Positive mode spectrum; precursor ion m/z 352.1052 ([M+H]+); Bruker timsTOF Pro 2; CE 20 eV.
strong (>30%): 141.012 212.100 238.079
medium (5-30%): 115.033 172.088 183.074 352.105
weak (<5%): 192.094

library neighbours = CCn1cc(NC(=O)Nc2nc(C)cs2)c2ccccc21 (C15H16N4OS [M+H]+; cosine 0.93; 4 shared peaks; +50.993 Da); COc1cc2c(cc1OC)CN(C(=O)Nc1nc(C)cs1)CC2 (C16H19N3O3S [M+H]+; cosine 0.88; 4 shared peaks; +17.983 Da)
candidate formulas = C11H19Cl2N7O2 (+0.6 ppm), C15H15F2N5OS (+3.9 ppm), C10H21F3N3O3PS (-4.0 ppm), C11H22N5O2PS2 (+7.6 ppm), C13H15FN7O2P (-8.4 ppm); 93 CHNOPSFCl formulas within 10 ppm
formula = C15H15F2N5OS
smiles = Cc1csc(NC(=O)NCCc2nc3ccccc3n2C(F)F)n1
